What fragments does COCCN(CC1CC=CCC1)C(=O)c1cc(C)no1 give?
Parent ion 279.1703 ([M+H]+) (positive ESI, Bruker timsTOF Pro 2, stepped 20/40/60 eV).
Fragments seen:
67.0550:10 82.0295:18 93.0707:7 95.0862:42 110.0244:11 153.0663:100 167.0821:8 247.1448:92
